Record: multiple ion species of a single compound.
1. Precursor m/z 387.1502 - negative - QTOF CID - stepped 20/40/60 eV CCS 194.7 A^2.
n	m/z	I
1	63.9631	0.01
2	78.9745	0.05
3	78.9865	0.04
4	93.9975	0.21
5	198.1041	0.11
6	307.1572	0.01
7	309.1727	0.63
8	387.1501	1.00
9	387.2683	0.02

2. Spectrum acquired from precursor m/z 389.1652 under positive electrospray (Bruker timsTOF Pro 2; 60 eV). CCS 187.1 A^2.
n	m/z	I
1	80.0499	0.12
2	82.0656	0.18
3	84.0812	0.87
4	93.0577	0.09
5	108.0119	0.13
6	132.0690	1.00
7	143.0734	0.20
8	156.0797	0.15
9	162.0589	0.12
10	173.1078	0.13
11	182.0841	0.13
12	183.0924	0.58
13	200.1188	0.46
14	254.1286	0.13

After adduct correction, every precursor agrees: 388.1575 from 387.1502 as [M-H]-, 388.1579 from 389.1652 as [M+H]+.
Question: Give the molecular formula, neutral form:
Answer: C19H24N4O3S
Question: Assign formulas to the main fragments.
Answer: from the [M+H]+ precursor, 200.1188 C12H14N3+; 183.0924 C12H11N2+; 108.0119 C2H6NO2S+; 84.0812 C5H10N+; 82.0656 C5H8N+
Question: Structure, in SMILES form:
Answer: CS(=O)(=O)N1CCC(C(=O)Nc2c3c(nn2-c2ccccc2)CCC3)CC1
